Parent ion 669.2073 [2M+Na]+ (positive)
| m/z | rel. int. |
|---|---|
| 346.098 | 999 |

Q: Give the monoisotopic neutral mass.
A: 323.1081
Q: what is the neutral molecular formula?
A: C15H15F2N3O3
Q: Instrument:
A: Bruker timsTOF Pro 2
Q: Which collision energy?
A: 20/40/60 eV combined
Q: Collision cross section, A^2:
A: 237.4
